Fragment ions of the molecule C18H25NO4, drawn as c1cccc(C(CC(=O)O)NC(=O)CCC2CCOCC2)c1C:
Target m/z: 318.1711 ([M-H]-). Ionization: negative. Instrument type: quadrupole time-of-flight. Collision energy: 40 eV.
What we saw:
strong (>30%): 156.1034 [C8H14NO2-]
medium (5-30%): 95.0872 [C7H11-] 117.0707 [C9H9-] 126.0924 [C7H12NO-] 178.0868 [C10H12NO2-]
weak (<5%): 138.0928 [C8H12NO-]
Collision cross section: 180.7
